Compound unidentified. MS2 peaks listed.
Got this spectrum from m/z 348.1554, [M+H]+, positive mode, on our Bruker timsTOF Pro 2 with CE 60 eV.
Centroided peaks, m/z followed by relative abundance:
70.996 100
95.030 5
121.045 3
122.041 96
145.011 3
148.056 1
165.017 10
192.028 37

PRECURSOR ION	C18H23FN3OS+
FORMULA	C18H22FN3OS
RDBE	9
SMILES	CCC1(CC)CNC(=O)C1NCc1csc(-c2ccc(F)cc2)n1
NAME	4,4-diethyl-3-({[2-(4-fluorophenyl)-1,3-thiazol-4-yl]methyl}amino)pyrrolidin-2-one
